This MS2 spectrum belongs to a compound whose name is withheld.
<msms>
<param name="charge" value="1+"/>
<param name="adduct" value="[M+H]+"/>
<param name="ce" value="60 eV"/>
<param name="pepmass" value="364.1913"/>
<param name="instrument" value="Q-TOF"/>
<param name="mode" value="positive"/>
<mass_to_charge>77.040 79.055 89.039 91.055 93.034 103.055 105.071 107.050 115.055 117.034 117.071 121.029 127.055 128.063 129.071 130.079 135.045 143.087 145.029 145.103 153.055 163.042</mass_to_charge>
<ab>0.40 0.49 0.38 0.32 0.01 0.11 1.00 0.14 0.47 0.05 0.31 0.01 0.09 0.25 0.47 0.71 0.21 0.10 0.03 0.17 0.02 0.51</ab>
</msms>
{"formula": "C23H25NO3", "smiles": "Cc1ccccc1C1CC(N(C(=O)c2ccc(CC(=O)O)cc2)C2CC2)C1"}
